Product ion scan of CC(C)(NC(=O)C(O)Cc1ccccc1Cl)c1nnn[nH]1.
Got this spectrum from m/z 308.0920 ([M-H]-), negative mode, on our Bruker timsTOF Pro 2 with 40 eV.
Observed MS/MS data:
High | 72.0094 [C2H2NO2-]	81.0460	109.0521 [C4H5N4-]	125.0162 [C7H6Cl-]
Mid | 126.0779 [C4H8N5-]	180.0219 [C9H7ClNO-]
Low | 98.0719	182.0689 [C6H8N5O2-]
CCS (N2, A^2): 168.7
